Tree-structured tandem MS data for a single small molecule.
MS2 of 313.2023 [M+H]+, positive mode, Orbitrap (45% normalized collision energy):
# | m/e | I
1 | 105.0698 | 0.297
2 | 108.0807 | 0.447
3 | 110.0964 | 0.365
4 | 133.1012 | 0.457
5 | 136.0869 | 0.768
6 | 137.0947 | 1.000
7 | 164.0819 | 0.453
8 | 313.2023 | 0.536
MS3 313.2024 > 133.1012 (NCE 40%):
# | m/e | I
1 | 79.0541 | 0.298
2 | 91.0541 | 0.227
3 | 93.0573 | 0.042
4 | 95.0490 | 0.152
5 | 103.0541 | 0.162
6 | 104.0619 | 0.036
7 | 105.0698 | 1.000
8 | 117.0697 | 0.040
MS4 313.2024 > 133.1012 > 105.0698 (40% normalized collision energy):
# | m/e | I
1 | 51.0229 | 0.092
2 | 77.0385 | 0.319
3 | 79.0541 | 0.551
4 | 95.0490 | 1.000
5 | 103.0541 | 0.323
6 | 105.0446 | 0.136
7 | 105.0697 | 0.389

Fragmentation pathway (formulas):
C18H25N4O+ -(C8H12N4O)-> C10H13+ -(C2H4)-> C8H9+
What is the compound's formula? C18H24N4O
Enter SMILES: CCc1ccc(CCNC(=O)C2CCCc3nnn(C)c32)cc1
